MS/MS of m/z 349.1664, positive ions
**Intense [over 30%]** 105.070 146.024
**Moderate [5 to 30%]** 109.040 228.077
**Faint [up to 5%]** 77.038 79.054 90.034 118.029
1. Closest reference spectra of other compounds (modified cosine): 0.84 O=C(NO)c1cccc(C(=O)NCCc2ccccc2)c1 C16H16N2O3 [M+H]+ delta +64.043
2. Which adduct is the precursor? [M+H]+
3. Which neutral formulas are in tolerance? C20H20N4O2 (+1.4 ppm), C11H27Cl2FN6O (-4.7 ppm), C14H22F2N4O4 (-5.1 ppm); 62 CHNOPSFCl formulas within 10 ppm
4. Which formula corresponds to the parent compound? C20H20N4O2
5. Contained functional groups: amide, benzene ring, pyrazole
6. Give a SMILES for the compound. Cc1ccc(CNC(=O)c2ccccc2NC(=O)c2ccnn2C)cc1
7. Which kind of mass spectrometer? Bruker timsTOF Pro 2
8. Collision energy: 40 eV
9. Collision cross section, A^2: 195.8
